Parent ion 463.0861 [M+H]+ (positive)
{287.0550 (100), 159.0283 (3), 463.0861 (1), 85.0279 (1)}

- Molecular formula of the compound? C21H18O12
- What's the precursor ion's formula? C21H19O12+
- Assign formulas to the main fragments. 287.0550 C15H11O6+; 159.0283 C6H7O5+
- How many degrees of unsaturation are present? 13
- Compound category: Flavonoids
- Anyone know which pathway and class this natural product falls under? Shikimates and Phenylpropanoids > Flavonoids > Flavonols
- Give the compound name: Kaempferol 3-O-glucuronide
- Elucidated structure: O=C(O)C1OC(Oc2c(-c3ccc(O)cc3)oc3cc(O)cc(O)c3c2=O)C(O)C(O)C1O
- MS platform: Orbitrap ID-X
- CE: NCE 15%
